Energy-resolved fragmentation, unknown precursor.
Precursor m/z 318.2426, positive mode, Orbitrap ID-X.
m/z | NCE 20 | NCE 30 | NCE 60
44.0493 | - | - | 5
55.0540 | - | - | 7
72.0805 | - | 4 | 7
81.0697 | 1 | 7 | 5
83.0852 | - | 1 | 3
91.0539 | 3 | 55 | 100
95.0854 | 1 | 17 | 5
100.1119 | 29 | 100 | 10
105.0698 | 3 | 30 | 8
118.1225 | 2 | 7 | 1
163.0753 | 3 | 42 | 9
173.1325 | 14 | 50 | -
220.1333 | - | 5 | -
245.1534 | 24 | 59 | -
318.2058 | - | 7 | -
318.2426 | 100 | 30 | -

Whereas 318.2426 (C20H32NO2+) is the most intense fragment under gentle conditions, 91.0539 (C7H7+) prevails under harsh ones.
adduct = [M+H]+
fragments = 245.1534 C16H21O2+; 173.1325 C13H17+; 163.0753 C10H11O2+; 105.0698 C8H9+; 100.1119 C6H14N+; 95.0854 C7H11+; 91.0539 C7H7+
formula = C20H31NO2
class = Benzene and substituted derivatives
smiles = C1CCCCC1C(C(=O)OCCN(CC)CC)c1ccccc1
name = drofenine
